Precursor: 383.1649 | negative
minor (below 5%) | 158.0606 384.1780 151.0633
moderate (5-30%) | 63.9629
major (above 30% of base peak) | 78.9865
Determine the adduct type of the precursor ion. [M+HCOO]-. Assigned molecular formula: C17H26N2O3S. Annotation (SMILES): CC(CCS(C)(=O)=O)NC(=O)NC(c1ccccc1)C1CCC1. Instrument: Bruker timsTOF Pro 2. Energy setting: 40 eV. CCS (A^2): 192.4.
